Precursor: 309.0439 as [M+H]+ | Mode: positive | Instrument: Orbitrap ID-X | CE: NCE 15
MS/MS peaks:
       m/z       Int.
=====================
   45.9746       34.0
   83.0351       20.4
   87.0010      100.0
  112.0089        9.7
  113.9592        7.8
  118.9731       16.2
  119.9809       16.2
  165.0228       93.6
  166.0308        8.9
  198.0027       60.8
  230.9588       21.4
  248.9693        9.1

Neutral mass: 308.0375. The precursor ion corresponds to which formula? C8H9N10S2+. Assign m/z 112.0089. C4H4N2S+. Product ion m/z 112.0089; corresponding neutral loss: C4H5N8S. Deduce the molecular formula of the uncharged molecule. C8H8N10S2. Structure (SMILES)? Cn1nnnc1Sc1ccc(Sc2nnnn2C)nn1.
